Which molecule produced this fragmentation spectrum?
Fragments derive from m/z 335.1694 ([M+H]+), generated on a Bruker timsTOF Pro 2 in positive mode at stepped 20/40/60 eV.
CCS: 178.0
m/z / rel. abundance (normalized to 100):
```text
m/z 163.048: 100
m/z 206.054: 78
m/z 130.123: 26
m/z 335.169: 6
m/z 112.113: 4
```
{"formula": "C14H21F3N4O2", "groups": "urea; morpholine; imidazole; trifluoromethyl", "smiles": "C1(C)CN(C(=O)NCc2nccn2CC(F)(F)F)CC(C)(C)O1"}
